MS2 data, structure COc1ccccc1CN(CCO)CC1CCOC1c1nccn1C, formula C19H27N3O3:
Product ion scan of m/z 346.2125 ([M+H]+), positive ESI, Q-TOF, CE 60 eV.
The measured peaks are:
91.0549 999 C7H7+
93.0706 41 C7H9+
121.0659 104 C8H9O+
165.1030 62 C9H13N2O+
Ion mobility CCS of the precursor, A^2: 176.5
